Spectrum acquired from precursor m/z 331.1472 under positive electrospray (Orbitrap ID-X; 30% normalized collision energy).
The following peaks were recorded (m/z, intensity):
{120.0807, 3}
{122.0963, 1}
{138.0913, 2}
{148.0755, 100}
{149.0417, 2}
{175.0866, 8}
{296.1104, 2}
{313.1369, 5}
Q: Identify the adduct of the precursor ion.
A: [M+H]+
Q: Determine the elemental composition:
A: C18H22N2O2S
Q: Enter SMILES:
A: O=C(NCC1(O)CCCc2sccc21)c1cccc(N(C)C)c1
